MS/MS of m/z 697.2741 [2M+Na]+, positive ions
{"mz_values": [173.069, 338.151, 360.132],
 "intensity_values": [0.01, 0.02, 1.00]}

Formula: C19H19N3O3
Fragments: 360.132 C19H19N3NaO3+
Smiles: CCOc1ccc2cc(C(=O)N(CCC#N)Cc3ccco3)[nH]c2c1
Instrument: Bruker timsTOF Pro 2
Collision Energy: 40 eV
Ccs: 249.3
